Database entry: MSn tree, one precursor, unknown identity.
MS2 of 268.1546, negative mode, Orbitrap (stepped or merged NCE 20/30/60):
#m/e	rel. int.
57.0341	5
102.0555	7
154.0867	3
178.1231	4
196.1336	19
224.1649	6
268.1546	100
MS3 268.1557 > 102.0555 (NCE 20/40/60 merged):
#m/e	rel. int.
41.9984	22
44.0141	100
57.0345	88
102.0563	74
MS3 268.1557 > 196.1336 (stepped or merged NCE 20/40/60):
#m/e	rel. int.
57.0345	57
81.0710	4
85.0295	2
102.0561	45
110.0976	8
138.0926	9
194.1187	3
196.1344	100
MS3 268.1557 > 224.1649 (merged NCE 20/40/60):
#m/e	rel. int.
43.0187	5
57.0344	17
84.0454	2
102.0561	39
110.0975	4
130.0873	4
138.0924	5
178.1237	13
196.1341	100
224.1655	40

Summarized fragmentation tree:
C14H22NO4- -(C10H14O2)-> C4H8NO2-
C14H22NO4- -(C3H4O2)-> C11H18NO2-
C14H22NO4- -(CO2)-> C13H22NO2-
- Precursor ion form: [M-H]-
- State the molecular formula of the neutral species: C14H23NO4
- Suggested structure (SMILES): CCOC(CC)C(=O)N1CCC2(CC1)CC2C(=O)O
